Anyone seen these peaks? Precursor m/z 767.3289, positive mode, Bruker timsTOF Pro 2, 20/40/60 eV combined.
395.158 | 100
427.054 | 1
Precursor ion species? [2M+Na]+. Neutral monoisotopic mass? 372.1685. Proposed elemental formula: C20H24N2O5.
